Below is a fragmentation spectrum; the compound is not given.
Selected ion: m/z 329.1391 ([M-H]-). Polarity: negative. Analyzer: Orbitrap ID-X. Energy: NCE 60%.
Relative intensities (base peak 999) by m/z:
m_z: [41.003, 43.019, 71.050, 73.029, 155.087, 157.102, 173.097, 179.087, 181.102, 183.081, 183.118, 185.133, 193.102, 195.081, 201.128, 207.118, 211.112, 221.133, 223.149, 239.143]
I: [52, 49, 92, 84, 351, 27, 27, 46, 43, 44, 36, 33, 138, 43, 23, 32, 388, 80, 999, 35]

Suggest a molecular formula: C19H22O5. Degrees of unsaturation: 9. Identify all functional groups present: carboxylic acid, lactone, alcohol. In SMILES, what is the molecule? C=C1CC23CC1CCC2C12C=CC(O)C(C)(C(=O)O1)C2C3C(=O)O. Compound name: Gibberellin A7. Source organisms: Fusarium fujikuroi, Pseudotsuga menziesii.
